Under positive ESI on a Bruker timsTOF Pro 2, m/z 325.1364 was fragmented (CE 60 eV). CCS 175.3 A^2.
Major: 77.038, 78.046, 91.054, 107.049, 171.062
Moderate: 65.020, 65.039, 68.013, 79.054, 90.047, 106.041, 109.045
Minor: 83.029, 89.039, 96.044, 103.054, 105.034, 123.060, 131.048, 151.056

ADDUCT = [M+H]+
FORMULA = C16H18F2N2O3
SMILES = CCc1noc(C)c1C(=O)NCc1cccc(OCC(F)F)c1
